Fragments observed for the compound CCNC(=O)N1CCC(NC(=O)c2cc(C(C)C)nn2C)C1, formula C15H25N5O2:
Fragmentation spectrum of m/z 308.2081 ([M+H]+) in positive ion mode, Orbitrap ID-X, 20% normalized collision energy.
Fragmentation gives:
MAJOR (over 30%): 263.150 237.171. MODERATE (5 to 30%): 308.208 151.087 70.065.
